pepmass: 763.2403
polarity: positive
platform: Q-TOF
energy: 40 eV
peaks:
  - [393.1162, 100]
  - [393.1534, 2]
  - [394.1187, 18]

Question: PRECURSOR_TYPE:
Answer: [2M+Na]+
Question: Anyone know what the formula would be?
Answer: C19H19FN4OS
Question: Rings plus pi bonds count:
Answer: 12
